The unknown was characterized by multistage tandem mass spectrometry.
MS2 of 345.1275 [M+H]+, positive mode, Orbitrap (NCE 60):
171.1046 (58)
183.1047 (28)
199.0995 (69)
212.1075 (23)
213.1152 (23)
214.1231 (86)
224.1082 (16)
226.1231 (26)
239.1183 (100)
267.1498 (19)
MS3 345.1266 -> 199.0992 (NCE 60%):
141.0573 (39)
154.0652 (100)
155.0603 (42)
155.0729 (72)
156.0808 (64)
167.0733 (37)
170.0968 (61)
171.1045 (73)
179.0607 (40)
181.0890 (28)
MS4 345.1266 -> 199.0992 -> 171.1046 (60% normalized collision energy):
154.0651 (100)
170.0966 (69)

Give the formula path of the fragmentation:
C18H21N2O3S+ -(C5H8NO2S)-> C13H13NO+ -(CO)-> C12H13N+
Q: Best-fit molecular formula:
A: C18H20N2O3S
Q: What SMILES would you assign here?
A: COc1ccc2nc(C3CC3)cc(C(=O)N3CC[S+]([O-])CC3)c2c1
